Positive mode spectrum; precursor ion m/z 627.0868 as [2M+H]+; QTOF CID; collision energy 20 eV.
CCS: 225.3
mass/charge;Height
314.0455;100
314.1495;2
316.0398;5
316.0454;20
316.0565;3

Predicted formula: C13H13Cl2N3O2. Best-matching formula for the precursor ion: C26H27Cl4N6O4+. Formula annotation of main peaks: 314.0455 C13H14Cl2N3O2+.
